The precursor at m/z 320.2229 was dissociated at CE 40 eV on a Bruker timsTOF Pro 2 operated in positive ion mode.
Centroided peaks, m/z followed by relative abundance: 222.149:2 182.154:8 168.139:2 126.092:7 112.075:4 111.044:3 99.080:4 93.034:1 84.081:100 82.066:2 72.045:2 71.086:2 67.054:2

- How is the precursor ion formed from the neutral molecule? [M+H]+
- Formulas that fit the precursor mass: C12H29N7OS (+0.6 ppm), C16H30FNO4 (-0.8 ppm), C19H29NO3 (+2.8 ppm), C17H26FN5 (-5.0 ppm), C16H33NO3S (-7.8 ppm); 10 CHNOPSFCl formulas within 10 ppm
- Provide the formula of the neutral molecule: C19H29NO3
- Connectivity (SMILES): CCOc1ccccc1OC1CCN(C(=O)CC(C)(C)C)CC1
